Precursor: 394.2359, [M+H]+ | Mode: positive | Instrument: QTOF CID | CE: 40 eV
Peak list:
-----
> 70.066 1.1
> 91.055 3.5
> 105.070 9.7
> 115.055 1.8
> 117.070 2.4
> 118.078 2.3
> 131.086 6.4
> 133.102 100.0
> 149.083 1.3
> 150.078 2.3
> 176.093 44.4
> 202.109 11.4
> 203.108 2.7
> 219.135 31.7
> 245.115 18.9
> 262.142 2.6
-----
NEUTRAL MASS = 393.2277
FORMULA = C21H27N7O
GROUPS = aniline nitrogen, urea, benzene ring, piperazine, pyrazole, pyrimidine
SMILES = Cc1cc(C)cc(C(C)NC(=O)N2CCN(c3ncnc4c3cnn4C)CC2)c1
